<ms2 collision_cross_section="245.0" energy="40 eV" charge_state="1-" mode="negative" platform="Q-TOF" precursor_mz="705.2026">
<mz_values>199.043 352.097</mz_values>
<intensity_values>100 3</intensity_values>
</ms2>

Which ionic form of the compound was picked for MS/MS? [2M-H]-. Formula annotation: C15H19N3O5S. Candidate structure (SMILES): COc1cc(C)c(S(=O)(=O)NC(C(=O)O)c2ccnn2C)cc1C. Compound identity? 2-(4-methoxy-2,5-dimethylbenzenesulfonamido)-2-(1-methyl-1H-pyrazol-5-yl)acetic acid.
